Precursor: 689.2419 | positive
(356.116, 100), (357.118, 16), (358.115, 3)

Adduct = [2M+Na]+
Formula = C15H19N5O2S
Instrument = Bruker timsTOF Pro 2
Collision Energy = 20 eV
Ccs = 249.5
